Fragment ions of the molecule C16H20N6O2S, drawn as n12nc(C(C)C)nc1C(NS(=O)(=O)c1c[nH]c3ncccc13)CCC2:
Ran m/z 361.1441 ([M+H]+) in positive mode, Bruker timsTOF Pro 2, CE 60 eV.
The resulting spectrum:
133.040 100 | 164.119 53 (C9H14N3+) | 117.045 39 (C7H5N2+) | 122.072 11 (C6H8N3+) | 90.035 10 | 78.034 8 | 97.077 7 | 68.050 6 (C4H6N+) | 112.088 5 (C5H10N3+) | 179.130 4 (C9H15N4+) | 95.061 3 (C5H7N2+) | 105.046 3 (C6H5N2+) | 119.061 2 (C7H7N2+) | 148.087 2 (C8H10N3+) | 152.119 2 (C8H14N3+) | 94.066 2
